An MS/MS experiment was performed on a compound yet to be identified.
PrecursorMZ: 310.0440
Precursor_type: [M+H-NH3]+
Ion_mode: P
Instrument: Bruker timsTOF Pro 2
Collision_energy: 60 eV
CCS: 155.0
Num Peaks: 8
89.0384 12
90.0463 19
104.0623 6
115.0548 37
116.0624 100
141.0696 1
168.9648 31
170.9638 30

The [M+H-NH3]+ assignment implies a neutral mass of 310.0440 + 16.0193 = 326.0633 Da.
Elemental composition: C14H19BrN2O2, +0.9 ppm, RDBE 6.
MS2 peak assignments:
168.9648 C7H6Br+, loss of C7H11NO2
116.0624 C9H8+, loss of C5H9BrNO2
115.0548 C9H7+, loss of C5H10BrNO2
104.0623 C8H8+, loss of C6H9BrNO2
90.0463 C7H6+, loss of C7H11BrNO2
89.0384 C7H5+, loss of C7H12BrNO2
Candidate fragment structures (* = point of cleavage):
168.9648 *Cc1ccc(Br)cc1
116.0624 *CCCc1ccc(*)cc1
115.0548 *CCCc1ccc(*)cc1
104.0623 *CCc1ccc(*)cc1
Candidate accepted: N(C)(CC(N)=O)C(=O)CCCCc1ccc(Br)cc1, C14H19BrN2O2.
